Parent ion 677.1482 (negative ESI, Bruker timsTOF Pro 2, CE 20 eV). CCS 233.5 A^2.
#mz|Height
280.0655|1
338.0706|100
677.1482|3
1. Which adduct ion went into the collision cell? [2M-H]-
2. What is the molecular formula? C15H17NO6S
3. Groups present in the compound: carboxylic acid; sulfonamide; benzene ring; furan
4. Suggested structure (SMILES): Cc1cc(S(=O)(=O)NCc2cccc(OCC(=O)O)c2)c(C)o1
